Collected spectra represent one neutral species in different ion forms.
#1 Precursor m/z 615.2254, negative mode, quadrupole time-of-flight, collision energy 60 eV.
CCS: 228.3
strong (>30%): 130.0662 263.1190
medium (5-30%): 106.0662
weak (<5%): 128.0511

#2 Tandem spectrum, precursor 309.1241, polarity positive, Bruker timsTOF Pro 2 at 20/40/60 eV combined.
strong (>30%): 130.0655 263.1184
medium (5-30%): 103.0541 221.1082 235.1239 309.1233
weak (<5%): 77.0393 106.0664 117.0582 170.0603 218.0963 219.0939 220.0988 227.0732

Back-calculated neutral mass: 308.1163 from 615.2254 as [2M-H]-; 308.1168 from 309.1241 as [M+H]+.
Deduce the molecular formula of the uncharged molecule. C18H16N2O3
Key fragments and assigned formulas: from the [M+H]+ precursor, 263.1184 C17H15N2O+; 235.1239 C16H15N2+; 221.1082 C15H13N2+; 130.0655 C9H8N+; 103.0541 C8H7+
Predicted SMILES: c1c(CC(=O)O)cccc1NC(=O)Cc1c[nH]c2ccccc12
